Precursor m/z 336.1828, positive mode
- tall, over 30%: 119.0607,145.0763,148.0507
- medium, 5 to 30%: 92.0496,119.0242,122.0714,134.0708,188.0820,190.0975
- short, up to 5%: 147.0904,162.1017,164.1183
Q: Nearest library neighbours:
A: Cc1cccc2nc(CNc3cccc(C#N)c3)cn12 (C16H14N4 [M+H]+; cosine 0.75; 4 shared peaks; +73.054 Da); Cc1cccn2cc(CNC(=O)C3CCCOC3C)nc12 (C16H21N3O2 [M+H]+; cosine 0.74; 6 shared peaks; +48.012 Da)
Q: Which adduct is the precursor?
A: [M+H]+
Q: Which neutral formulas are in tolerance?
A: C13H26ClF4N3 (+1.1 ppm), C8H24ClF2N9O (-1.5 ppm), C19H21N5O (+2.7 ppm), C11H25N7O3S (+4.7 ppm), C17H31Cl2NO (-8.2 ppm); 26 CHNOPSFCl formulas within 10 ppm
Q: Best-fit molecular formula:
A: C19H21N5O
Q: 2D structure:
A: Cc1cccn2cc(CC(=O)Nc3ccc(N4CCCC4)nc3)nc12
Q: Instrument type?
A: Bruker timsTOF Pro 2
Q: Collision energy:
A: 60 eV
Q: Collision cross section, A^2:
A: 188.9
